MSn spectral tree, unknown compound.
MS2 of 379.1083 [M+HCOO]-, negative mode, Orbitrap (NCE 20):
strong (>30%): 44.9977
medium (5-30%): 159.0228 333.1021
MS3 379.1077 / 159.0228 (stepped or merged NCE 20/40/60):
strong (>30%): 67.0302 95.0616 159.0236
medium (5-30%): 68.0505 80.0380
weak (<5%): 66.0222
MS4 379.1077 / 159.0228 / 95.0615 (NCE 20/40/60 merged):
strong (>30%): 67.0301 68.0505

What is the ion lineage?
C16H19N4O5S-, minus C11H12N2O3 gives C5H7N2O2S-, minus O2S gives C5H7N2-
{"formula": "C15H18N4O3S", "smiles": "O=S(=O)(c1cnn(CC)c1)N1CCCc2c(C(N)=O)cccc21", "name": "1-[(1-ethyl-1H-pyrazol-4-yl)sulfonyl]-1,2,3,4-tetrahydroquinoline-5-carboxamide"}
